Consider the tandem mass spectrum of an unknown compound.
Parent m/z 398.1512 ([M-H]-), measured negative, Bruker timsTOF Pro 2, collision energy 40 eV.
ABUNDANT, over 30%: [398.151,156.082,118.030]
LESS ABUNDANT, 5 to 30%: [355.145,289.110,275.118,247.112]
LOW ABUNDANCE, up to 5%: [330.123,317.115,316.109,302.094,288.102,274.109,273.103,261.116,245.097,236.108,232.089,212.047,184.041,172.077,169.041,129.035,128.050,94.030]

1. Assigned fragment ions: 355.145 C23H19N2O2-; 316.109 C19H14N3O2-; 289.110 C19H15NO2-; 288.102 C19H14NO2-; 275.118 C18H15N2O-; 232.089 C15H10N3-; 156.082 C11H10N-; 118.030 C7H4NO-
2. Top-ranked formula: C24H21N3O3
3. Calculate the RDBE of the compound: 16
4. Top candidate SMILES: CCc1ccc(C2c3c(-c4ccccc4O)n[nH]c3C(=O)N2Cc2ccco2)cc1
